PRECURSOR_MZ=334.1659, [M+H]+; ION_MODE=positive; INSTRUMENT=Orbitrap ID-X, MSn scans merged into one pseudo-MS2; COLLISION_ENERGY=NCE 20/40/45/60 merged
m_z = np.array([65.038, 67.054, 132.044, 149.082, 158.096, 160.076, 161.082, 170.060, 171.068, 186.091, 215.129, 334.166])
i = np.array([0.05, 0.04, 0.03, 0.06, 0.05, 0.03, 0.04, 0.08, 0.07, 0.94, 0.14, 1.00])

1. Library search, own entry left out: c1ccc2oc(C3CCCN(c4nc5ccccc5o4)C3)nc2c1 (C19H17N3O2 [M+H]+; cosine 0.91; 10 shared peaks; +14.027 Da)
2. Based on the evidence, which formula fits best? C19H19N5O
3. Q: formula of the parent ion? C19H20N5O+
4. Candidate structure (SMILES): Cn1c(N2CCCC(c3nc4ccccc4o3)C2)nc2cccnc21
5. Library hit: 2-(1-{3-methyl-3H-imidazo[4,5-b]pyridin-2-yl}piperidin-3-yl)-1,3-benzoxazole
